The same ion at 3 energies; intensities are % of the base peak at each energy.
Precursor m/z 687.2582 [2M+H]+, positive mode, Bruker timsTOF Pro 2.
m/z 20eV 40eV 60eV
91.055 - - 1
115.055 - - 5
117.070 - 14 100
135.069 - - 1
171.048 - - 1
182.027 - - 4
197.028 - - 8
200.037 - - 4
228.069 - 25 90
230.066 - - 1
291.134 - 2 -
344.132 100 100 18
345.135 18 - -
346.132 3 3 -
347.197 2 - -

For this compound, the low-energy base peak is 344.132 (C19H22NO3S+) and the high-energy base peak is 117.070 (C9H9+).
{"fragments": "344.132 C19H22NO3S+; 228.069 C10H14NO3S+; 117.070 C9H9+", "formula": "C19H21NO3S", "smiles": "CCS(=O)(=O)c1cccc(C(=O)N(C)C2Cc3ccccc3C2)c1"}
